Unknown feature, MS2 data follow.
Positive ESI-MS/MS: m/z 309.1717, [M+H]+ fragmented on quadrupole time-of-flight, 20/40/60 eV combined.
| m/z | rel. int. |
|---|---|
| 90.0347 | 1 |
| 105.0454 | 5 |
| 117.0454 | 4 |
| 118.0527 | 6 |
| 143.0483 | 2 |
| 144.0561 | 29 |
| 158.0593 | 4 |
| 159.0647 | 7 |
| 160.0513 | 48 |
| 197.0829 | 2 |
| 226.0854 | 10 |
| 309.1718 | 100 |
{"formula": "C18H20N4O", "smiles": "[nH]1ccc2c(-c3noc(C4CC4C4CCCCC4)n3)ccnc12", "name": "5-(2-cyclohexylcyclopropyl)-3-{1H-pyrrolo[2,3-b]pyridin-4-yl}-1,2,4-oxadiazole"}
